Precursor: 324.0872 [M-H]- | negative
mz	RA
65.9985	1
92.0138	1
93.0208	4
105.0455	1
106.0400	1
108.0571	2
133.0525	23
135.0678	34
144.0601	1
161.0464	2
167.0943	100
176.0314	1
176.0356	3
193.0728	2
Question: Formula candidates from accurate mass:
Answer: C13H16ClN5O3 (+1.0 ppm), C18H15NO5 (-1.7 ppm), C19H19NS2 (-4.4 ppm), C13H19Cl2F2N3 (+6.4 ppm); 60 CHNOPSFCl formulas within 10 ppm
Question: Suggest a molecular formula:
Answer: C13H16ClN5O3
Question: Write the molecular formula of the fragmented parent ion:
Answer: C13H15ClN5O3-
Question: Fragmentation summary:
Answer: 167.0943 C7H11N4O-, 135.0678 C6H7N4-, 133.0525 C6H5N4-, 93.0208 C3HN4-
Question: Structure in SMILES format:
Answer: C1(OC)CC(c2ncn[nH]2)N(C(=O)Cc2c(C)noc2Cl)C1
Question: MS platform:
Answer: Bruker timsTOF Pro 2
Question: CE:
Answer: 40 eV
Question: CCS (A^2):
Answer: 171.9
